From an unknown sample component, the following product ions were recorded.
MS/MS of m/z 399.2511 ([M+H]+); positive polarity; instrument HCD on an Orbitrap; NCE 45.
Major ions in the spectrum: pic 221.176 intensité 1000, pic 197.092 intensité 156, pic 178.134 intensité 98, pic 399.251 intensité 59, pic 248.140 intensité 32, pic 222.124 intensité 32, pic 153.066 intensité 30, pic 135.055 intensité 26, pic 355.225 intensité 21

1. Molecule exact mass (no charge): 398.2430
2. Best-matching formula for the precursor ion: C21H31N6O2+
3. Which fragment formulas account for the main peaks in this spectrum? 248.140 C13H18N3O2+; 221.176 C12H21N4+; 178.134 C10H16N3+
4. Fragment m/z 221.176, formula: C12H21N4+
5. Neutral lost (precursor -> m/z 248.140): C8H13N3
6. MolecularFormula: C21H30N6O2
7. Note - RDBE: 10
8. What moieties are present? amide, piperazine, pyrazole, pyrimidine
9. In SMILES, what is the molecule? Cc1cc(N2CCN(C(=O)c3n[nH]c4c3CC(C)OC4C)CC2)nc(C(C)C)n1
